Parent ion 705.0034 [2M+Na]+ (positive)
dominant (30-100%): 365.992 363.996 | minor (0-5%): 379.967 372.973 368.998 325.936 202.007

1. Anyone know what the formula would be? C13H12ClN3O2S2
2. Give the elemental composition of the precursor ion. C26H24Cl2N6NaO4S4+
3. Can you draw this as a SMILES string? CC1CN(C(=O)CSc2nncs2)c2cccc(Cl)c2O1
4. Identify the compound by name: 1-(8-chloro-2-methyl-3,4-dihydro-2H-1,4-benzoxazin-4-yl)-2-(1,3,4-thiadiazol-2-ylsulfanyl)ethan-1-one
5. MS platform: Bruker timsTOF Pro 2
6. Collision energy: stepped 20/40/60 eV
7. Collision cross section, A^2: 242.3
